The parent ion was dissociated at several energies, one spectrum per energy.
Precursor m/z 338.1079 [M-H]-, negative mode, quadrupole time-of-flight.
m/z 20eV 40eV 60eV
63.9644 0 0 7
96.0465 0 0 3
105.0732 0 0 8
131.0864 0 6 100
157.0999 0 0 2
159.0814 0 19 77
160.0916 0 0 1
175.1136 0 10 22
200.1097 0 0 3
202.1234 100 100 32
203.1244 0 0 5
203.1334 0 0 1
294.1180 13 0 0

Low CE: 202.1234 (C13H16NO-) most intense. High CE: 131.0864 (C10H11-) most intense.
{"formula": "C16H21NO5S", "smiles": "c1(C)cc(C)cc(CCC(=O)N2CCS(=O)(=O)CC2C(=O)O)c1", "name": "4-[3-(3,5-dimethylphenyl)propanoyl]-1,1-dioxo-1lambda6-thiomorpholine-3-carboxylic acid"}
